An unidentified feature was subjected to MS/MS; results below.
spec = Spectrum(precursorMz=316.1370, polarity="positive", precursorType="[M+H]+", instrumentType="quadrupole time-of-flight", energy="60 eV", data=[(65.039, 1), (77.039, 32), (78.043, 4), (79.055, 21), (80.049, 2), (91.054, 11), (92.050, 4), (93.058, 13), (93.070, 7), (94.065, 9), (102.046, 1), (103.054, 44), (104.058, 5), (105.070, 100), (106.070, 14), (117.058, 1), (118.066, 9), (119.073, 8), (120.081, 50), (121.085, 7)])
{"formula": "C18H21NO2S", "smiles": "Cc1ccc(CC(=O)Nc2cccc(CS(C)=O)c2C)cc1"}
